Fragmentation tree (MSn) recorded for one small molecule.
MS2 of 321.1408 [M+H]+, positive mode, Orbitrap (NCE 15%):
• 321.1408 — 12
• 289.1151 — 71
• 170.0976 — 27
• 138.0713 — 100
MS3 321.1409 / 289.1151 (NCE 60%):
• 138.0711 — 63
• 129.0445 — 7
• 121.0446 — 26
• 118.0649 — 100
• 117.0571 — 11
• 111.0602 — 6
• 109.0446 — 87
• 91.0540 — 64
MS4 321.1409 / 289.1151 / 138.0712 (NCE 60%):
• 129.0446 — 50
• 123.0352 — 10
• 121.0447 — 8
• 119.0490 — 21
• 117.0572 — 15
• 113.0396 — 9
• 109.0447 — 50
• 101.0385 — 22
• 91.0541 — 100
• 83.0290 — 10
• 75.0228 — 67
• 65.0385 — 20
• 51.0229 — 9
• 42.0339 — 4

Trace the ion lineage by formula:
C17H19F2N2O2+, minus CH4O gives C16H15F2N2O+, minus C8H6FNO gives C8H9FN+
{"formula": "C17H18F2N2O2", "smiles": "COC(CNC(=O)NCc1ccc(F)cc1)c1cccc(F)c1"}
